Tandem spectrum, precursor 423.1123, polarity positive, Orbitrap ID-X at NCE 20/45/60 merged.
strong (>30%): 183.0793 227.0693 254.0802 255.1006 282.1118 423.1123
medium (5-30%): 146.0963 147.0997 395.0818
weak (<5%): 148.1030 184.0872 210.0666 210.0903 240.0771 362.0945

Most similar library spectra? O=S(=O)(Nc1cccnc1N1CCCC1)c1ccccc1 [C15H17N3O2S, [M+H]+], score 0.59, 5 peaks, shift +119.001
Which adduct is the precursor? [M+H]+
Elemental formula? C21H18N4O4S
Major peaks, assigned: 395.0818 C19H15N4O4S+, 210.0666 C12H8N3O+
Identify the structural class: Bipyridines and oligopyridines
Anyone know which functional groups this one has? ester; sulfonamide; benzene ring; pyridine; imidazole
Assigned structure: CCOC(=O)c1cnc2ccc(-c3cncc(NS(=O)(=O)c4ccccc4)c3)cn12
